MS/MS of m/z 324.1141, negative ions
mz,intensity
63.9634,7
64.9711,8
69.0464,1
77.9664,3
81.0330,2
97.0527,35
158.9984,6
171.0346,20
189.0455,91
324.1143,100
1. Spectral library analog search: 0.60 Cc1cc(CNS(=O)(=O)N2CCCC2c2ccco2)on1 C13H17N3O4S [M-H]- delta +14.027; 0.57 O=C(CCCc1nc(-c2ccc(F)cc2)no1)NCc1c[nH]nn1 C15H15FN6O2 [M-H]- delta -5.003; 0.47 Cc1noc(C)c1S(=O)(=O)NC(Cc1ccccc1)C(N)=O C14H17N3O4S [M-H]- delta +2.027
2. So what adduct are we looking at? [M-H]-
3. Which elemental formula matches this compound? C13H19N5O3S
4. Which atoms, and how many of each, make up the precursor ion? C13H18N5O3S-
5. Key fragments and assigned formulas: 171.0346 C5H7N4OS-; 97.0527 C3H5N4-; 64.9711 HO2S-
6. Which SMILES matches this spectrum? CCn1cnnc1CNS(=O)(=O)N1CCCC1c1ccco1
7. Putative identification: N-[(4-ethyl-4H-1,2,4-triazol-3-yl)methyl]-2-(furan-2-yl)pyrrolidine-1-sulfonamide
8. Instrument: Bruker timsTOF Pro 2
9. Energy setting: stepped 20/40/60 eV
10. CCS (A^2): 174.8
